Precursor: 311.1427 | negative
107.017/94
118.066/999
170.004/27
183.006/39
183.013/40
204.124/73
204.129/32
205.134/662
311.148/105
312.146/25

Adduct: [M-H]-
Candidate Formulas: C12H22F2N2O5 (+1.0 ppm), C15H24N2O3S (-2.5 ppm), C16H25O4P (+3.0 ppm), C11H20N8OS (+6.1 ppm); 35 CHNOPSFCl formulas within 10 ppm
Formula: C15H24N2O3S
Precursor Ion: C15H23N2O3S-
Smiles: CCCS(=O)(=O)Nc1cc(CN2CCOCC2)ccc1C
Instrument: Bruker timsTOF Pro 2
Collision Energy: 40 eV
Ccs: 191.0
